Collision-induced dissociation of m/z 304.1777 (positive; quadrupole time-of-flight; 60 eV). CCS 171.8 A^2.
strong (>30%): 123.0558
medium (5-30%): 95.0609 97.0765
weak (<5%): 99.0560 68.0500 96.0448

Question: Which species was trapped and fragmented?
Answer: [M+H]+
Question: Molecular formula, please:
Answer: C15H21N5O2
Question: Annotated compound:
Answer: 1,4-dimethyl-N-[(1S,3R)-3-[(5-methyl-1,3,4-oxadiazol-2-yl)methyl]cyclopentyl]-1H-pyrazole-5-carboxamide
Question: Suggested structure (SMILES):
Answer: Cc1nnc(CC2CCC(NC(=O)c3c(C)cnn3C)C2)o1
